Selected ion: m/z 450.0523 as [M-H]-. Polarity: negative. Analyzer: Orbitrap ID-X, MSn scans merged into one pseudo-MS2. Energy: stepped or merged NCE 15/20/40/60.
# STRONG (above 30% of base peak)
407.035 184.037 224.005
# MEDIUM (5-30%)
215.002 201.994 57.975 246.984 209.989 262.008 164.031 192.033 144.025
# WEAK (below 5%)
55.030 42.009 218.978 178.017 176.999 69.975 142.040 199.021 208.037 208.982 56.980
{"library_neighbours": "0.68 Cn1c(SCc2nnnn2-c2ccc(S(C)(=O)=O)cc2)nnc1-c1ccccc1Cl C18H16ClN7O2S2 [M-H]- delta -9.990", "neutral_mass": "451.0594", "formula": "C18H13ClF3N7S", "precursor_ion": "C18H12ClF3N7S-", "fragments": "224.005 C9H7ClN3S-; 209.989 C8H5ClN3S-; 192.033 C9H7ClN3-", "smiles": "Cn1c(SCc2nnnn2-c2ccc(C(F)(F)F)cc2)nnc1-c1ccccc1Cl"}
